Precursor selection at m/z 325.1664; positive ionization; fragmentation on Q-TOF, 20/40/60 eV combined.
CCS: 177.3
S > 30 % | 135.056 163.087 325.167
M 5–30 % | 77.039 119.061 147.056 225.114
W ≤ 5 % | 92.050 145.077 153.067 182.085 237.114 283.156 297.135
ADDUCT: [M+H]+
FORMULA: C18H20N4O2
SMILES: CCn1nc(C2CC2)cc1C(=O)N1CCC(=O)Nc2ccccc21
